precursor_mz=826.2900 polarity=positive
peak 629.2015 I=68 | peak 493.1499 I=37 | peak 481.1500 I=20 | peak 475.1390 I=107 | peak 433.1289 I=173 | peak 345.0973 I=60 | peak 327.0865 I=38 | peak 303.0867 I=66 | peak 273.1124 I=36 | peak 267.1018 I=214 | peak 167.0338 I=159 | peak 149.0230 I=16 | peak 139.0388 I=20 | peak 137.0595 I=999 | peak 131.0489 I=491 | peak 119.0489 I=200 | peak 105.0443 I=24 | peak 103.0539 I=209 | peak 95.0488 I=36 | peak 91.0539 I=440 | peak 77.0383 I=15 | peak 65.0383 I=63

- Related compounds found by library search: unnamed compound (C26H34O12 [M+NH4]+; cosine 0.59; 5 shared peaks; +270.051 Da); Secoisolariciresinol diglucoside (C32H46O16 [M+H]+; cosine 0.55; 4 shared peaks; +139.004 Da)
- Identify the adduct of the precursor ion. [M+NH4]+
- Molecular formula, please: C41H44O17
- Which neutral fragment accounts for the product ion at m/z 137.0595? C33H39NO15
- Which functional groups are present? ester; phenol; alcohol; glycoside; benzene ring
- Resolved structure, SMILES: O=C(C=Cc1ccccc1)OCC=C1C(OC2OC(CO)C(O)C(O)C2O)OC=C(C(=O)OCCc2ccc(O)c(O)c2)C1CC(=O)OCCc1ccc(O)c(O)c1
- Which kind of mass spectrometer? Orbitrap ID-X
- CE: stepped or merged NCE 15/20/60
